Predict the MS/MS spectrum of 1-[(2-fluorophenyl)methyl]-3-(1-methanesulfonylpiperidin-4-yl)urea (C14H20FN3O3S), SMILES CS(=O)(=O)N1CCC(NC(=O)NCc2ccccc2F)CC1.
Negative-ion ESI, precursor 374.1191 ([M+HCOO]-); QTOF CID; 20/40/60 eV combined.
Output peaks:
    (78.986 14) CH3O2S-
    (93.995 10)
    (177.070 45) C6H13N2O2S-
    (328.114 100) C14H19FN3O3S-
    (329.125 2)
    (374.119 50)
CCS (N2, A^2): 185.6
